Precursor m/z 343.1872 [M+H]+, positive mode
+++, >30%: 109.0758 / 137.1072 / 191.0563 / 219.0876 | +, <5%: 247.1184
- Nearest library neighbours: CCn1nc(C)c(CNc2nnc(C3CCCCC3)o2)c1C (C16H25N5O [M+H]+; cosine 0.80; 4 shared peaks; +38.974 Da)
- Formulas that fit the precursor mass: C17H30N2OS2 (-0.1 ppm), C17H22N6O2 (-1.5 ppm), C16H26N2O6 (+2.4 ppm), C14H28F2N2O3S (+3.1 ppm), C11H28Cl2N8 (-4.3 ppm); 25 CHNOPSFCl formulas within 5 ppm
- Elemental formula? C17H22N6O2
- Which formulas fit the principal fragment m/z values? 247.1184 C12H15N4O2+, 219.0876 C10H11N4O2+, 191.0563 C8H7N4O2+, 137.1072 C8H13N2+, 109.0758 C6H9N2+
- Any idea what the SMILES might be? CCn1c(NCCCn2nc(C)cc2C)nc2cc(C(=O)O)cnc21
- Instrument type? Orbitrap ID-X
- CE: 60% (normalized)
